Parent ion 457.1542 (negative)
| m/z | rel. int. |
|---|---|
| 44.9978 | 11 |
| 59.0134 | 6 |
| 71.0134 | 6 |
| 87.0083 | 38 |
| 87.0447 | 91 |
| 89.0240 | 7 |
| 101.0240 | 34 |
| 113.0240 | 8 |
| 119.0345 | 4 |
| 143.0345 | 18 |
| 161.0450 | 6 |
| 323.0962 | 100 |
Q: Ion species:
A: [M+HCOO]-
Q: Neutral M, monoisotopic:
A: 412.1581
Q: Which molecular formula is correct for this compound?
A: C16H28O12
Q: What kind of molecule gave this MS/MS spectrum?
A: Carbohydrates and carbohydrate conjugates
Q: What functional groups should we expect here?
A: ester; alcohol; glycoside
Q: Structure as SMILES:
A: C(OC(=O)C(C)C)C1OC(OC2OC(CO)C(O)C(O)C2O)C(O)C(O)C1O
Q: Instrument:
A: Orbitrap ID-X
Q: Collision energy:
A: NCE 30%
